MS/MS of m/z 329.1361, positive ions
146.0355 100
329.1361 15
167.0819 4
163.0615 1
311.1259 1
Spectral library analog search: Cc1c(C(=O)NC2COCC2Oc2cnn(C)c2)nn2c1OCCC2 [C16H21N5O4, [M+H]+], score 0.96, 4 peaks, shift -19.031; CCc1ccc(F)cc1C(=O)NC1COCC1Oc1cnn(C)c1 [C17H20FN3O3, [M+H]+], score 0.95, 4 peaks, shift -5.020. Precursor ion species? [M+H]+. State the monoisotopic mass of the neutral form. 328.1284. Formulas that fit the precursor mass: C15H16N6O3 (+1.3 ppm), C20H21FOS (-2.7 ppm), C20H18F2O2 (+4.1 ppm); 57 CHNOPSFCl formulas within 10 ppm. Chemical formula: C15H16N6O3. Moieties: amide, pyrazole. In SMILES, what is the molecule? c1c(OC2COCC2NC(=O)c2cnn3ccncc23)cnn1C. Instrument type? Bruker timsTOF Pro 2. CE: 20 eV. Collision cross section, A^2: 177.2.
